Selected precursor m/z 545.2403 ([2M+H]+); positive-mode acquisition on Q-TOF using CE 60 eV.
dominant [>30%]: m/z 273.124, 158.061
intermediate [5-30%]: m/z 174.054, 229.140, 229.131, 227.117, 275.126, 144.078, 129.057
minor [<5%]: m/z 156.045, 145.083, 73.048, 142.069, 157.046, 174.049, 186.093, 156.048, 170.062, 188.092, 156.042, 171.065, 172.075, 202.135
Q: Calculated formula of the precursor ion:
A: C30H33N4O6+
Q: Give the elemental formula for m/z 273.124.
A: C15H17N2O3+
Q: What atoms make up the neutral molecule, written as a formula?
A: C15H16N2O3
Q: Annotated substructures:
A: carboxylic acid; amide; benzene ring; pyridine
Q: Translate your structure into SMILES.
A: CCCN(CC(=O)O)C(=O)c1cccc2ccncc12
